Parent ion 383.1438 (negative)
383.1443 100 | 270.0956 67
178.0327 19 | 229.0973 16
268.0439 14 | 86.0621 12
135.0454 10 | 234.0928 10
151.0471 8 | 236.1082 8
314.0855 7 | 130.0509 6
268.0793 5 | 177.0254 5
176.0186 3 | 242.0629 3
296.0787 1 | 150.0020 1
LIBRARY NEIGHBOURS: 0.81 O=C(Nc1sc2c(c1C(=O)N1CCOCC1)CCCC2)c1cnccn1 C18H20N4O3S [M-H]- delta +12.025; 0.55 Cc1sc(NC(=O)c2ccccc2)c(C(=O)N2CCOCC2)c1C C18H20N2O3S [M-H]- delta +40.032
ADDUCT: [M-H]-
FORMULA: C21H24N2O3S
FRAGMENTS: 270.0956 C16H16NOS-; 268.0439 C15H10NO2S-; 178.0327 C9H8NOS-
GROUPS: amide; benzene ring; morpholine; thiophene
NAME: 4-methyl-N-[3-(morpholine-4-carbonyl)-4,5,6,7-tetrahydro-1-benzothiophen-2-yl]benzamide
SMILES: Cc1ccc(C(=O)Nc2sc3c(c2C(=O)N2CCOCC2)CCCC3)cc1
INSTRUMENT: Bruker timsTOF Pro 2
COLLISION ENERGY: 40 eV
CCS: 197.1
